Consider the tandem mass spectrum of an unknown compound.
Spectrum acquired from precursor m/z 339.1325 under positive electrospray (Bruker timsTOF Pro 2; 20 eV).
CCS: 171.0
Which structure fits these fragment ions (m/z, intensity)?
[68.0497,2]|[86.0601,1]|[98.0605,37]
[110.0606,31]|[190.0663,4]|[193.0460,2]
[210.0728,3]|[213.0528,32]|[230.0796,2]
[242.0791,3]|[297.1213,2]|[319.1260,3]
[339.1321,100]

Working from [M+H]+: M = 339.1325 - 1.0073 = 338.1252 Da.
70 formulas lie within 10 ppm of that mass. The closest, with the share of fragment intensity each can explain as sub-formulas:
C10H17F3N8S +1.0 ppm, 100%
C12H23FN4O2S2 +1.7 ppm, 96%
C17H17F3N2O2 +3.0 ppm, 100%
C15H14N8O2 +3.7 ppm, 98%
C11H19FN4O7 +4.3 ppm, 96%
The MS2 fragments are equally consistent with C17H17F3N2O2 and with C10H17F3N8S; C17H17F3N2O2 is the formula (+3.0 ppm, RDBE 9).
Top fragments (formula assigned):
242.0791 C12H11F3NO+, loss of C5H7NO
213.0528 C11H8F3O+, loss of C6H10N2O
190.0663 C11H9FNO+, loss of C6H9F2NO
110.0606 C6H8NO+, loss of C11H10F3NO
98.0605 C5H8NO+, loss of C12H10F3NO
Here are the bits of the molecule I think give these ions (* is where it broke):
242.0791 *CNC(=O)C1CC1c1ccccc1C(F)(F)F
213.0528 *C(=O)C1CC1c1ccccc1C(F)(F)F
110.0606 *Cc1c(C)noc1C
98.0605 *c1c(C)noc1C
Spectrum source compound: Cc1noc(C)c1CNC(=O)C1CC1c1ccccc1C(F)(F)F, C17H17F3N2O2.
